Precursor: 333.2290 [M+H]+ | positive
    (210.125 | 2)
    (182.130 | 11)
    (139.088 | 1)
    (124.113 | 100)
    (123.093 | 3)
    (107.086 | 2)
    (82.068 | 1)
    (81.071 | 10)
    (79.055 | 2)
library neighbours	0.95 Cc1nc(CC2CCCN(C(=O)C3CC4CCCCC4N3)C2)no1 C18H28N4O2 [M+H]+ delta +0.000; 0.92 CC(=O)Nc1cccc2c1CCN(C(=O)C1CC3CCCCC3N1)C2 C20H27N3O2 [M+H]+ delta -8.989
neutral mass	332.2212
candidate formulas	C18H28N4O2 (+1.5 ppm), C18H36OS2 (+2.9 ppm), C13H26F2N8 (-9.4 ppm); 15 CHNOPSFCl formulas within 10 ppm
formula	C18H28N4O2
smiles	C1CCC2CC(C(=O)N3CCOC(C)(c4cnn(C)c4)C3)NC2C1
instrument	Bruker timsTOF Pro 2
collision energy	40 eV
ccs	178.1
